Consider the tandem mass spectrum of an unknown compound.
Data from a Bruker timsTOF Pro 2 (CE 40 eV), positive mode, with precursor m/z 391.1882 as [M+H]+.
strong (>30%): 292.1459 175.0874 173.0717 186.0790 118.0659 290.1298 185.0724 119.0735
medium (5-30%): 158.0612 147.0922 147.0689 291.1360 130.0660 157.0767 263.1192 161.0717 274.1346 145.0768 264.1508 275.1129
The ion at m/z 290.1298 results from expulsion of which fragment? C3H7N3O
Formula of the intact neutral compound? C21H22N6O2
Functional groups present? amide; urea; benzene ring
Proposed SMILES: CCNC(=O)N1CCc2ccc(NC(=O)c3cn(-c4cccc(C)c4)nn3)cc21
